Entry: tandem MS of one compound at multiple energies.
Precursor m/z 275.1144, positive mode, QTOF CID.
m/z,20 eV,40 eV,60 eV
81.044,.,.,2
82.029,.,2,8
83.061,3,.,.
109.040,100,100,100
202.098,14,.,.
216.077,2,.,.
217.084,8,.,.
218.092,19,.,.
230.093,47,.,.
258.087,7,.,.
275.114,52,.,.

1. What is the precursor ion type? [M+H]+
2. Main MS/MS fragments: 230.093 C12H12N3O2+, 218.092 C11H12N3O2+, 202.098 C11H12N3O+, 109.040 C5H5N2O+
3. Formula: C13H14N4O3
4. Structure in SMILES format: Cn1cc(C(=O)Nc2ccc(OCC(N)=O)cc2)cn1
5. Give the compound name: N-[4-(carbamoylmethoxy)phenyl]-1-methyl-1H-pyrazole-4-carboxamide
